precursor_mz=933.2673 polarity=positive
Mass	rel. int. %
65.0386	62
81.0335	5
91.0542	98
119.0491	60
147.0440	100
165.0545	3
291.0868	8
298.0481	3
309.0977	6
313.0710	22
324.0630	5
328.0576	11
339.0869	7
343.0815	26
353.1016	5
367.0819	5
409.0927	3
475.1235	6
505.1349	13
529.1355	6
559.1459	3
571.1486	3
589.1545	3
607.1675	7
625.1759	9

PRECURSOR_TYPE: [M+H]+
Neutral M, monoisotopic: 932.2586
Best-fit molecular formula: C43H48O23
Identify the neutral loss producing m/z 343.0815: C25H34O16
Groups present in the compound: ester, phenol, alcohol, methoxy, glycoside, benzene ring
Predicted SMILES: COc1cc(-c2cc(=O)c3c(O)c(C4OC(CO)C(O)C(OC5OC(CO)C(O)C(O)C5OC5OC(CO)C(O)C(O)C5O)C4OC(=O)C=Cc4ccc(O)cc4)c(O)cc3o2)ccc1O
Instrument: Orbitrap ID-X, MSn scans merged into one pseudo-MS2
Which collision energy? NCE 20/30/40/60 merged
